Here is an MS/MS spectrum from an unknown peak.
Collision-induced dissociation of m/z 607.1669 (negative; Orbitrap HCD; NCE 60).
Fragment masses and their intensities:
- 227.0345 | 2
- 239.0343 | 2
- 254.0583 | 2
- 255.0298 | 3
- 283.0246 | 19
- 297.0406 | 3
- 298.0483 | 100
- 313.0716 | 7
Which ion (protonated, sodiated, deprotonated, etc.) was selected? [M-H]-. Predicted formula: C28H32O15. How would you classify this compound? Isoflavonoids. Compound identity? Kakkalide. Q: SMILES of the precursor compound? c1(O)c(OC)c(OC2OC(COC3OCC(O)C(O)C3O)C(O)C(O)C2O)cc2occ(-c3ccc(OC)cc3)c(=O)c12.
